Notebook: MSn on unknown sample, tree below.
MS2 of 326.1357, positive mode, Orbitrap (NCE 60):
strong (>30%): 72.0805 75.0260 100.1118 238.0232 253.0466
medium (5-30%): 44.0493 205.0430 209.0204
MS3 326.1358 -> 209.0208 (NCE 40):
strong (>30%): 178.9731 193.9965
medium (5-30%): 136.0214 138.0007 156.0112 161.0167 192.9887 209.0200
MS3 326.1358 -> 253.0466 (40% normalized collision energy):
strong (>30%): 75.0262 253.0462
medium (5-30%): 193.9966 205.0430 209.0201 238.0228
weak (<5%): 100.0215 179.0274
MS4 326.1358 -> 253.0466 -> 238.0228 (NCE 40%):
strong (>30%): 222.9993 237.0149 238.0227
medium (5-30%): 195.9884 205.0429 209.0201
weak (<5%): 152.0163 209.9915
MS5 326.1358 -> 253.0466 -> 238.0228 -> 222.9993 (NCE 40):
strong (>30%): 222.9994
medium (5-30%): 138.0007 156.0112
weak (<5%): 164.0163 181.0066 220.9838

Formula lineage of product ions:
C15H24N3OS2+ -(C6H15NO)-> C9H9N2S2+
C15H24N3OS2+ -(C4H11N)-> C11H13N2OS2+ -(CH3)-> C10H10N2OS2+ -(CH3)-> C9H7N2OS2+
Precursor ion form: [M+H]+. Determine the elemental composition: C15H23N3OS2. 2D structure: CCN(CC)CCOc1nc(SC)nc2sc(C)c(C)c12.
